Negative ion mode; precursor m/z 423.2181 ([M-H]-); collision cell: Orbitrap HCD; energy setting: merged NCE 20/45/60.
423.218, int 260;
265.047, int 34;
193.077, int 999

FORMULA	C27H28N4O
FRAGMENTS	193.077 C13H9N2-
SMILES	O=C(NCc1ccccc1)C(C1CCNCC1)n1c(-c2ccccc2)nc2ccccc21
